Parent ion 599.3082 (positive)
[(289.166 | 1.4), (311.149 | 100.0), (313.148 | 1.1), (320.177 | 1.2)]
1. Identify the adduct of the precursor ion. [2M+Na]+
2. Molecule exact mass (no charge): 288.1586
3. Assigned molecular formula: C15H20N4O2
4. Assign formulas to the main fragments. 311.149 C15H20N4NaO2+
5. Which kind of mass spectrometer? Bruker timsTOF Pro 2
6. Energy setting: 20 eV
7. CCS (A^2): 246.3
